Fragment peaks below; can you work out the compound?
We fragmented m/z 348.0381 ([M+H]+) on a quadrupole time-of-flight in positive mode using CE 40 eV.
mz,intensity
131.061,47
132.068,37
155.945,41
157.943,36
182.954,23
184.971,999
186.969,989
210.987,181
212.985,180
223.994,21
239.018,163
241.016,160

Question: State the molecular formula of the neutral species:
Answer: C12H18BrN3O2S
Question: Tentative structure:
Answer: CN(C1CCN(c2ccc(Br)cn2)CC1)S(C)(=O)=O
